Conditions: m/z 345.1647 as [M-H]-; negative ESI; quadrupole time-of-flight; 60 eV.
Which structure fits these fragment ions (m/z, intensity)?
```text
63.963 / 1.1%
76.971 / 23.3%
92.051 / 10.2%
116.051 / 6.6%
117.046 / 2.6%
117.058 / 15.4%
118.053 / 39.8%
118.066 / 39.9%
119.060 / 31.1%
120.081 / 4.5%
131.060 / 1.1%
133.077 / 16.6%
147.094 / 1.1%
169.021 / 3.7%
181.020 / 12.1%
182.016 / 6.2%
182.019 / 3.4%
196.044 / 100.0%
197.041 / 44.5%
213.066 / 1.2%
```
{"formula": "C19H26N2O2S", "rdbe": "8", "smiles": "Cc1cc(C)c(CNC(C)c2cccc(NS(C)(=O)=O)c2)cc1C"}
